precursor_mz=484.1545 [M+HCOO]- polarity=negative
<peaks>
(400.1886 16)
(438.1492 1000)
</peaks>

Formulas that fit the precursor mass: C26H22ClN5 (-0.2 ppm), C23H25N3O4S (-0.6 ppm), C12H27F2N5O8S (+3.3 ppm), C27H17N7 (+4.0 ppm); 104 CHNOPSFCl formulas within 5 ppm
Give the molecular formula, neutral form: C23H25N3O4S
SMILES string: CC(C)N1CCCn2cc(S(=O)(=O)Nc3ccc(Oc4ccccc4)cc3)cc2C1=O
Identified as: 1-OXO-N-(4-PHENOXYPHENYL)-2-(PROPAN-2-YL)-1H,2H,3H,4H,5H-PYRROLO[1,2-A][1,4]DIAZEPINE-8-SULFONAMIDE
Which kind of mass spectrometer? Orbitrap ID-X
Collision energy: 15% (normalized)
